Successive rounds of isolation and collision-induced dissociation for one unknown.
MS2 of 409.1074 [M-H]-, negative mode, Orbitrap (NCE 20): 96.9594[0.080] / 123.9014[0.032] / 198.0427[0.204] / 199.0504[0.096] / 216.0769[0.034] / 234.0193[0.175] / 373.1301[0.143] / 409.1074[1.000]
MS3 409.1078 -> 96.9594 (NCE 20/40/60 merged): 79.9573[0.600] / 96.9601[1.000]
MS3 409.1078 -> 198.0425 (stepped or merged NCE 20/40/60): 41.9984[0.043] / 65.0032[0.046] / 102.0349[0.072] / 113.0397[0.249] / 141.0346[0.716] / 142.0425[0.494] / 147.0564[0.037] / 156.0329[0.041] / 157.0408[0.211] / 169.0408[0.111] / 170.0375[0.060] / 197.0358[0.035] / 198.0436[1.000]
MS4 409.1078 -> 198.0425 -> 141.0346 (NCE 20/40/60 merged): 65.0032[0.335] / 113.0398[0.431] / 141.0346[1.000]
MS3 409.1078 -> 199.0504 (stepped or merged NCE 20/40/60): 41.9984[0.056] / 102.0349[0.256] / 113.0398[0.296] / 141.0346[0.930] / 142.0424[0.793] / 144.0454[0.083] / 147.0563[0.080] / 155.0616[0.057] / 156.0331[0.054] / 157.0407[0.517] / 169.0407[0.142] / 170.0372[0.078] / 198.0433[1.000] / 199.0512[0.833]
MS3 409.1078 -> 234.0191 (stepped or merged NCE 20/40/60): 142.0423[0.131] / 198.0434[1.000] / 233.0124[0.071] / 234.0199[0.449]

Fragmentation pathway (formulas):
C21H18ClN4O3- -(C10H11ClN2O)-> C11H7N2O2-
1. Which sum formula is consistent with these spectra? C21H19ClN4O3
2. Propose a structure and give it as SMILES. CC(=O)Nc1cccc(C(C)=NNC(=O)c2c(-c3ccccc3Cl)noc2C)c1
3. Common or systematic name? N-[3-(N-{[3-(2-chlorophenyl)-5-methyl-4-isoxazolyl]carbonyl}ethanehydrazonoyl)phenyl]acetamide
